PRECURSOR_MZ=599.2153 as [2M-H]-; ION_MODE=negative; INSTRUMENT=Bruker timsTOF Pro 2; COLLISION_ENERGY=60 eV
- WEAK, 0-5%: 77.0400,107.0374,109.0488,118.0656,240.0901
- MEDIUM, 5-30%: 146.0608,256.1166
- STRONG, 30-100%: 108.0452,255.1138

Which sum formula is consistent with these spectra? C16H16N2O4. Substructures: carboxylic acid; amide; benzene ring; pyridine. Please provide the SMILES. Cn1cc(C(=O)NC(C)(C(=O)O)c2ccccc2)ccc1=O.
